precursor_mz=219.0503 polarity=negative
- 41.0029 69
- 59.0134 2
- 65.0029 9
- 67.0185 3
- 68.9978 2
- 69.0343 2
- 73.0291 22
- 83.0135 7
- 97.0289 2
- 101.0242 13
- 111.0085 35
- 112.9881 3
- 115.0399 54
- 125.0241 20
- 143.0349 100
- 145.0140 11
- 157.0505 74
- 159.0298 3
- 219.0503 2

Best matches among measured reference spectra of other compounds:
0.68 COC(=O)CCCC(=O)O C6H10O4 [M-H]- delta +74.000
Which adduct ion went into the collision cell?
[M-H]-
Provide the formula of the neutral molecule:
C8H12O7
Compound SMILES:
OC(=O)CC(O)(CC(=O)OC)C(=O)OC
Compound:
dimethyl
MS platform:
Orbitrap ID-X
Which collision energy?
NCE 15/20/60 merged
